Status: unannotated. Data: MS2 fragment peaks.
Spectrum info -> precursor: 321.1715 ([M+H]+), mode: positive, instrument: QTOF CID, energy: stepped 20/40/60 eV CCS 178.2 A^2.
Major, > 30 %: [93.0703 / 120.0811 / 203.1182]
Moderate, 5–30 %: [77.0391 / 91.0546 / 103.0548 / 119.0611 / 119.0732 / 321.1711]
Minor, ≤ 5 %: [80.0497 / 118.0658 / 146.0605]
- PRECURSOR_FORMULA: C19H21N4O+
- Composition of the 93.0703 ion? C7H9+
- Marker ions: 91.0546 = benzyl/tropylium; 77.0391 = phenyl
- Neutral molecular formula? C19H20N4O
- Compute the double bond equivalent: 12
- Detected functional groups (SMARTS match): urea; benzene ring; imidazole
- Compound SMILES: C=CCNC(=O)NCc1ccc(Cn2cnc3ccccc32)cc1
